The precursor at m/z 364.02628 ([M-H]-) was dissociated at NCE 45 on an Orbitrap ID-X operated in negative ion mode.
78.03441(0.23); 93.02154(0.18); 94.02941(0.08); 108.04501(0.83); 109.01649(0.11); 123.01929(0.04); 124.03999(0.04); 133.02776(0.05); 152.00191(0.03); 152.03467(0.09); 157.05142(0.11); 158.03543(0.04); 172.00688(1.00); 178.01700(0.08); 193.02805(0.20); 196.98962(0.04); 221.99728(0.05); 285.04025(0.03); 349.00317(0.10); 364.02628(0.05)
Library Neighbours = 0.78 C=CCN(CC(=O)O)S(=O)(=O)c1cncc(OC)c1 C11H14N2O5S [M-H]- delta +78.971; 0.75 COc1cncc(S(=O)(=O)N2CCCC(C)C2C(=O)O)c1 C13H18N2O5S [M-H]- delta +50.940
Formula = C14H12ClN5O3S
Fragments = 349.00317 C13H8ClN5O3S-; 193.02805 C8H6ClN4-; 157.05142 C8H5N4-; 108.04501 C6H6NO-; 78.03441 C5H4N-
Groups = methoxy; sulfonamide; pyridine; pyrazole; aryl chloride
Name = N-[1-(3-chloropyridin-2-yl)-1H-pyrazol-3-yl]-5-methoxypyridine-3-sulfonamide
Smiles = COc1cncc(S(=O)(=O)Nc2ccn(-c3ncccc3Cl)n2)c1
